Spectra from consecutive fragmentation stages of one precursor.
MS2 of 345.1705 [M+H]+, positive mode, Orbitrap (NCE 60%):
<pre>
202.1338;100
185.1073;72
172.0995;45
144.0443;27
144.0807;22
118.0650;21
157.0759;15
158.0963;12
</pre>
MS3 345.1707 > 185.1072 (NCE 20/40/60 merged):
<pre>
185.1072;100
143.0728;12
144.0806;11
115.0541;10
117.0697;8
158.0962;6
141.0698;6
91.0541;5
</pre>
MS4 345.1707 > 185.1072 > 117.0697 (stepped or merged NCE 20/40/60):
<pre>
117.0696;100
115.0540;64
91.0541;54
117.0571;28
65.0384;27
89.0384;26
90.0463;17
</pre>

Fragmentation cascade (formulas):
C21H21N4O+ -(C9H8N2O)-> C12H13N2+
Best-fit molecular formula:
C21H20N4O
Structural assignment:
Cn1nccc1-c1ccc(CCNC(=O)c2cc3ccccc3[nH]2)cc1
